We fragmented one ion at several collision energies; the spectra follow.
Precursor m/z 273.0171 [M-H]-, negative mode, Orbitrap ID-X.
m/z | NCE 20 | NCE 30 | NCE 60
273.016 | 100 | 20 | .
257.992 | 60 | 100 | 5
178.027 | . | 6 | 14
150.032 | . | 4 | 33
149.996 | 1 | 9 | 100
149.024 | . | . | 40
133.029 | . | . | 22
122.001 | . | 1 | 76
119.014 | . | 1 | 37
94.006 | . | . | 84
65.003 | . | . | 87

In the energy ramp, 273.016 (C11H10ClO6-) starts as the base peak and 149.996 (C7H2O4-) ends as it.
1. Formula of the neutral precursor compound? C11H11ClO6
2. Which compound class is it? Benzenoids > Benzene and substituted derivatives > Benzoic acids and derivatives
3. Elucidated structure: COc1c(O)c(Cl)c2c(c1O)C(=O)OC(C)C2O
4. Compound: 5-chloro-4,6,8-trihydroxy-7-methoxy-3-methyl-3,4-dihydroisochromen-1-one
